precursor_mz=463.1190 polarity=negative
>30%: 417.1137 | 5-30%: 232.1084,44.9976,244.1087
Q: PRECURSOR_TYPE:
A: [M+HCOO]-
Q: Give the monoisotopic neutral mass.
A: 418.1208
Q: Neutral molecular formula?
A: C20H20ClFN4O3
Q: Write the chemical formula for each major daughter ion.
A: 417.1137 C20H19ClFN4O3-, 244.1087 C13H14N3O2-, 232.1084 C12H14N3O2-
Q: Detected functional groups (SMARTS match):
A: amide; lactam; aniline nitrogen; benzene ring; aryl fluoride; aryl chloride
Q: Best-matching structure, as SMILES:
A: C1(=O)C(Nc2cccc(C(=O)NCC(=O)NC)c2)CCN1c1ccc(Cl)c(F)c1
Q: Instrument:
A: Orbitrap ID-X
Q: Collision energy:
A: NCE 20
